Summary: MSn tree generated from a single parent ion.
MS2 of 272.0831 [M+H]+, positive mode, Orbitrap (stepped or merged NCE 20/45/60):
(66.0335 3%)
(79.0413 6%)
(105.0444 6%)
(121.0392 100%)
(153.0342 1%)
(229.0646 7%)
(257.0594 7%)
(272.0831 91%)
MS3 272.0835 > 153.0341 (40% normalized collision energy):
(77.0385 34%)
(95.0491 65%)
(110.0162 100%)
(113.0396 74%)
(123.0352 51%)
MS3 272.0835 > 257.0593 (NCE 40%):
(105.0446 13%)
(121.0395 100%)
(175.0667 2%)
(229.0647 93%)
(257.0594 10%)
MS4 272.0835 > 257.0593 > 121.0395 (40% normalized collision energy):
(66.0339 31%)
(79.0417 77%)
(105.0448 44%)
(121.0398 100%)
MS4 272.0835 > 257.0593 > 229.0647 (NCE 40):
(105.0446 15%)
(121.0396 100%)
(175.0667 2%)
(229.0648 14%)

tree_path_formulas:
C14H11FN3O2+ -(CH3)-> C13H8FN3O2+ -(CO)-> C12H8FN3O+
1. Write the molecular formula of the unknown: C14H10FN3O2
2. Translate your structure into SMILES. COc1cccc(-c2nc(-c3ccncc3)no2)c1F
